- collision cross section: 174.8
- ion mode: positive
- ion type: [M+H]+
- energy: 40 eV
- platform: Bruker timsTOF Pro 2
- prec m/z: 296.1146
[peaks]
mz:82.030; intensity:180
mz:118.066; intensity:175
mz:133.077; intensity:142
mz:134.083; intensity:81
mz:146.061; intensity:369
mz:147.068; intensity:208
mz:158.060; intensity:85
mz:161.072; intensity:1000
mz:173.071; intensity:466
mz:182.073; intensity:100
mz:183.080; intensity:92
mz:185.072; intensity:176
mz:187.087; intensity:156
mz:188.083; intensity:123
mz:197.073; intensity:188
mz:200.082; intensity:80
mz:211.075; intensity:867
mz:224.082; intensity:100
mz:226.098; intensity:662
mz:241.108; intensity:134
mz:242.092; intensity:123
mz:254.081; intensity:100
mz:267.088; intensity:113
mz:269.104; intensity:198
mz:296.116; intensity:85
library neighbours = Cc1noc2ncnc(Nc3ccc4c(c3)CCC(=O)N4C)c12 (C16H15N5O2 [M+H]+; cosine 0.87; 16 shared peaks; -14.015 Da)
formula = C15H13N5O2
precursor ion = C15H14N5O2+
smiles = Cc1noc2ncnc(Nc3ccc4c(c3)CC(=O)N4C)c12
